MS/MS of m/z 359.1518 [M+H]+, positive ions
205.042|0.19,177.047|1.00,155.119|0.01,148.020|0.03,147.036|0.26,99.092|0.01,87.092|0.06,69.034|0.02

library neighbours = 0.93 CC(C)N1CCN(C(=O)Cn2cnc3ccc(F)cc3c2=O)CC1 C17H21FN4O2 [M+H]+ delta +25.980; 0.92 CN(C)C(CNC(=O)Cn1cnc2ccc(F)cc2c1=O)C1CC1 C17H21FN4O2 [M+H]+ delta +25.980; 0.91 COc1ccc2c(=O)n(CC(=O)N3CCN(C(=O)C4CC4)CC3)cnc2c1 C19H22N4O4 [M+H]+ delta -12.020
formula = C18H19FN4O3
groups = amide; benzene ring; piperazine; pyrimidine; aryl fluoride
smiles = C(=O)(C1CC1)N1CCN(C(=O)Cn2cnc3cccc(F)c3c2=O)CC1
instrument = Bruker timsTOF Pro 2
collision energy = 40 eV
ccs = 174.2
